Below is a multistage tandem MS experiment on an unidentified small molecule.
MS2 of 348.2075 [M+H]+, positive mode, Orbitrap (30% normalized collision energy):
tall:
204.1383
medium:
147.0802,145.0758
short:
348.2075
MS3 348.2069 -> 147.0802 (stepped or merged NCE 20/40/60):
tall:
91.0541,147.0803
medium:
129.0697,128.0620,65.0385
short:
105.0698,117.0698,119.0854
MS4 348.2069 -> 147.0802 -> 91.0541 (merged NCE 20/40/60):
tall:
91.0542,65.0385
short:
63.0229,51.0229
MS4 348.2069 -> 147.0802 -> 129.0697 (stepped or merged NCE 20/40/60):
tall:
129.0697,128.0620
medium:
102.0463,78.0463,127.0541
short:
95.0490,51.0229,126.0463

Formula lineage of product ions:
C22H26N3O+ -(C12H15N3)-> C10H11O+ -(C3H4O)-> C7H7+
C22H26N3O+ -(C12H15N3)-> C10H11O+ -(H2O)-> C10H9+
{"formula": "C22H25N3O", "smiles": "c1cccc(-c2nccn2CCCNC(=O)CCCc2ccccc2)c1"}
